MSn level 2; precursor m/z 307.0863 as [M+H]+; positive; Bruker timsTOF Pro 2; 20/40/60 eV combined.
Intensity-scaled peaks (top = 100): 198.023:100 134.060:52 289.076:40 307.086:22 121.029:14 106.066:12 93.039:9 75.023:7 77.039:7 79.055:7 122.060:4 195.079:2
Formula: C13H14N4O3S
Smiles: CNS(=O)(=O)c1ccc(C(=O)NCc2ncccn2)cc1
